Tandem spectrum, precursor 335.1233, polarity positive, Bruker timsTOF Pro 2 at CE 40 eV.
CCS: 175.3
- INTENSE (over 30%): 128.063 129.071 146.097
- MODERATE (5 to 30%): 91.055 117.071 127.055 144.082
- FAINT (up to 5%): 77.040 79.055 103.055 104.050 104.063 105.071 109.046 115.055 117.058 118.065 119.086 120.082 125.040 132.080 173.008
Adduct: [M+H]+
Formula: C17H19FN2O2S
Fragments: 118.065 C8H8N+
Rdbe: 9
Groups: secondary amine, sulfonamide, benzene ring, pyrrolidine, aryl fluoride
Smiles: Cc1cccc(S(=O)(=O)NC2CNCC2c2ccccc2)c1F
